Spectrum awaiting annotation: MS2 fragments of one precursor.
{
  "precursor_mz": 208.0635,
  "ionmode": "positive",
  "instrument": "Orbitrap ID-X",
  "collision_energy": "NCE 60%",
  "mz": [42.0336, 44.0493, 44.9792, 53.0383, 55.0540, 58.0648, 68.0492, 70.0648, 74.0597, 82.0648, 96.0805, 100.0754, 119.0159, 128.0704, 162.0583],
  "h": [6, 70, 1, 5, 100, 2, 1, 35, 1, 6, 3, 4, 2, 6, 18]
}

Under [M+H]+, neutral M equals 208.0635 - 1.0073 = 207.0562 Da.
Neutral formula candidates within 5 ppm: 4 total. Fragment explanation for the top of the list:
C10H10ClN3 -0.5 ppm, 88%
C7H13NO4S -1.5 ppm, 100%
C5H7F2N5O2 -2.7 ppm, 95%
Alternative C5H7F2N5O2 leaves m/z 128.0704 unexplained; C7H13NO4S annotates it as C6H10NO2+.
Formula C7H13NO4S matches the most product ion signal (-1.5 ppm, 2 rings plus double bonds).
Explained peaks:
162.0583 C6H12NO2S+, loss of formic acid (or H2O + CO) (CH2O2)
128.0704 C6H10NO2+, loss of CH4O2S
82.0648 C5H8N+, loss of C2H6O4S
70.0648 C4H8N+, loss of C3H6O4S
55.0540 C4H7+, loss of C3H7NO4S
44.0493 C2H6N+, loss of C5H8O4S
42.0336 C2H4N+, loss of C5H10O4S
Suggested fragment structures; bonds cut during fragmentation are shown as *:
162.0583 *CN(C)C1CCS(=O)(=O)C1
Result: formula C7H13NO4S, SMILES CN(CC(=O)O)C1CCS(=O)(=O)C1
